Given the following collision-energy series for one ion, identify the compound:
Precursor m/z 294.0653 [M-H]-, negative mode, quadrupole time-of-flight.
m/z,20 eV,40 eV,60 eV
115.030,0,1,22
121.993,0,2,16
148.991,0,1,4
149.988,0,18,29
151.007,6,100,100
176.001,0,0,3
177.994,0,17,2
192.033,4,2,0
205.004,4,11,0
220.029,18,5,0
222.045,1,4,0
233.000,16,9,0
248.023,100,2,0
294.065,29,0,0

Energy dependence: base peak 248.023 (C11H7ClN3O2-) at low CE -> 151.007 (C7H4ClN2-) at high CE.
Fragments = 248.023 C11H7ClN3O2-, 220.029 C10H7ClN3O-, 177.994 C8H3ClN2O-, 151.007 C7H4ClN2-, 115.030 C7H3N2-
Formula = C13H14ClN3O3
Smiles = CCOC(=O)CN(C)C(=O)c1n[nH]c2ccc(Cl)cc12
